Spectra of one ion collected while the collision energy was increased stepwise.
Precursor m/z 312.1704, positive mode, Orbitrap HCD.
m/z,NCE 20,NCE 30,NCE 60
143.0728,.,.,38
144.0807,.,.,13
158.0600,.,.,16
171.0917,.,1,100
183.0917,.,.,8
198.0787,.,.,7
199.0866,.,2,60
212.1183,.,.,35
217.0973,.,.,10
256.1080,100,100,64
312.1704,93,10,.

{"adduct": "[M+H]+", "formula": "C18H21N3O2", "name": "6-tert-butyl-1,3-dimethyl-5-phenyl-1H-pyrrolo[3,4-d]pyrimidine-2,4(3H,6H)-dione", "smiles": "Cn1c(=O)c2c(-c3ccccc3)n(C(C)(C)C)cc2n(C)c1=O"}
